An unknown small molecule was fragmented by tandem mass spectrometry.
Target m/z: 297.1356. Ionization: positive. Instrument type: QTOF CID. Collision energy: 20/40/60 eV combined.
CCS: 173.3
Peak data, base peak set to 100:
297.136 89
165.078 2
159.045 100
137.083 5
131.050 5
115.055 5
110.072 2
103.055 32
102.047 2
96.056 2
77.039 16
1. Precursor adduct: [M+H]+
2. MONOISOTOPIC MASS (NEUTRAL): 296.1273
3. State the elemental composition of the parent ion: C16H17N4O2+
4. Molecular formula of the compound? C16H16N4O2
5. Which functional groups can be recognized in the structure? amide, benzene ring, furan
6. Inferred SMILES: Cc1c(C(=O)N2CCn3c(C)nnc3C2)oc2ccccc12
